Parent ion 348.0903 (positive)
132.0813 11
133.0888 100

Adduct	[M+H]+
Formula	C17H17NO5S
Smiles	O=C(O)COc1ccc(S(=O)(=O)Nc2ccc3c(c2)CCC3)cc1
Instrument	Bruker timsTOF Pro 2
Collision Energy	20 eV
Ccs	175.2
